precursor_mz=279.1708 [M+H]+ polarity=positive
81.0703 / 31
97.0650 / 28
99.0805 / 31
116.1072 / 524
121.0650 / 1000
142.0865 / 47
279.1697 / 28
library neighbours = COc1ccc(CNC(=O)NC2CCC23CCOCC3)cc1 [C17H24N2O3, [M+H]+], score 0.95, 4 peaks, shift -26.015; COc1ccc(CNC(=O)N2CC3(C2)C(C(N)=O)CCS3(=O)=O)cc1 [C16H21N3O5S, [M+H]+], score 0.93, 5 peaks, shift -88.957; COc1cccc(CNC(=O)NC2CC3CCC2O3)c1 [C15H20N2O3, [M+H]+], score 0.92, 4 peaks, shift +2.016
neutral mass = 278.1630
formula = C15H22N2O3
precursor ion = C15H23N2O3+
rdbe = 6
smiles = COc1ccc(CNC(=O)NCCC2CCCO2)cc1
instrument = Bruker timsTOF Pro 2
collision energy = 20 eV
ccs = 166.3
